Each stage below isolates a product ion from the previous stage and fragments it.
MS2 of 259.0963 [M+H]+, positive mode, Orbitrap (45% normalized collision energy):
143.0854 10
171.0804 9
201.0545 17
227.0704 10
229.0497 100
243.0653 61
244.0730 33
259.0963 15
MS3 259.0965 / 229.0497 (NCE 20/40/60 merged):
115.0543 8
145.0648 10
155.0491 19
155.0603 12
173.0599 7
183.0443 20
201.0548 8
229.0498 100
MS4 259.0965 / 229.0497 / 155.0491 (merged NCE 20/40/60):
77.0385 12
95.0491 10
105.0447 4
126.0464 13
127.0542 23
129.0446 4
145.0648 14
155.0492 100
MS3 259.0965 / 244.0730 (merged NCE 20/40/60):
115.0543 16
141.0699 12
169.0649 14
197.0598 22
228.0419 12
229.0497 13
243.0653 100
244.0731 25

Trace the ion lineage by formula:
C15H15O4+, minus C2H6 gives C13H9O4+, minus C2H2O3 gives C11H7O+
C15H15O4+, minus CH3 gives C14H12O4+
Composition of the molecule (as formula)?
C15H14O4
What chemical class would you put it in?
Coumarins and derivatives / Pyranocoumarins
2D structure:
CC1(C)C=Cc2cc3ccc(=O)oc3c(OC)c2O1
What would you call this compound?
Luvangetin
